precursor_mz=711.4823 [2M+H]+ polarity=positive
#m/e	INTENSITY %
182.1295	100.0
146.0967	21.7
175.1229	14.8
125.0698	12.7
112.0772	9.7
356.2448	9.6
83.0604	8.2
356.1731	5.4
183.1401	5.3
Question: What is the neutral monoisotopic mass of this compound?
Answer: 355.2372
Question: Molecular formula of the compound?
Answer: C20H29N5O
Question: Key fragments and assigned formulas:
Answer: 182.1295 C9H16N3O+; 175.1229 C11H15N2+; 146.0967 C10H12N+; 125.0698 C6H9N2O+; 112.0772 C6H10NO+
Question: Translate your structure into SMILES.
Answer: CN1CCOC(CNC(c2cccnc2)C2CCC2)C1c1cncn1C
Question: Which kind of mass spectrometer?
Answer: Bruker timsTOF Pro 2
Question: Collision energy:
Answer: 60 eV
Question: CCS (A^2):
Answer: 264.1
